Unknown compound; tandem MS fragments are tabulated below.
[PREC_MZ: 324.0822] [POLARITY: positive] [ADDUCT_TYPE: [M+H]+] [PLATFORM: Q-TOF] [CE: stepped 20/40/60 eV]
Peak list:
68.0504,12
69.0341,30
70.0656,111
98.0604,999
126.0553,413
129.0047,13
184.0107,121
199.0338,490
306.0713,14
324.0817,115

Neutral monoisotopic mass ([M+H]+): 324.0822 - 1.0073 = 323.0749 Da
Elemental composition C14H14FN3O3S (+2.9 ppm, RDBE 9), picked from 76 formulas within 10 ppm.
My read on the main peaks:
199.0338 C8H8FN2OS+, loss of C6H7NO2
184.0107 C7H5FN2OS+, loss of C7H10NO2
126.0553 C6H8NO2+, loss of C8H7FN2OS
98.0604 C5H8NO+, loss of C9H7FN2O2S
70.0656 C4H8N+, loss of C10H7FN2O3S; pyrrolinium (proline/pyrrolidine immonium)
69.0341 C4H5O+, loss of C10H10FN3O2S
Pretty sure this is N1(CC(=O)Nc2nc3c(OC)cc(F)cc3s2)CCCC1=O - formula checks out as C14H14FN3O3S.
